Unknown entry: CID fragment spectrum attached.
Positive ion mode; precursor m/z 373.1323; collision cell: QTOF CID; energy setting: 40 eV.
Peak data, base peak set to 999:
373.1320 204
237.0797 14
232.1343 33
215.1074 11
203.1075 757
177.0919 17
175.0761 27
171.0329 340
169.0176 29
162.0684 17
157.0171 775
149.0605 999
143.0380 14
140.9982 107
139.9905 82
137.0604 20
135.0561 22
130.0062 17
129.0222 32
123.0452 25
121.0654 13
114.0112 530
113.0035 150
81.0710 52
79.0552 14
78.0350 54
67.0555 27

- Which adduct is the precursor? [M+H]+
- Chemical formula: C20H21ClN2O3
- Connectivity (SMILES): O=C(NCC1(c2ccc3c(c2)OCCO3)CCCC1)c1ccncc1Cl
